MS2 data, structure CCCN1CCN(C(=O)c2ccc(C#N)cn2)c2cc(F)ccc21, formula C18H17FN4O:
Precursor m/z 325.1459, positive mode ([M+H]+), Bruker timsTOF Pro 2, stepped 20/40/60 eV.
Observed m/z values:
MAJOR: 165.084 194.122. MODERATE: 137.052 150.060 164.076 325.147. MINOR: 124.057 136.055 145.077 149.052 151.067.
